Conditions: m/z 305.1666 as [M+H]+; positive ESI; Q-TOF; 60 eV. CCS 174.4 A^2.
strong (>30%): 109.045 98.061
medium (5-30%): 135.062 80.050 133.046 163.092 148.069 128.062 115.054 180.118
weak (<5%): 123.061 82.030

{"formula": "C17H21FN2O2", "smiles": "N1(C(=O)C2CCNC(=O)C2)CCC(Cc2ccc(F)cc2)C1"}
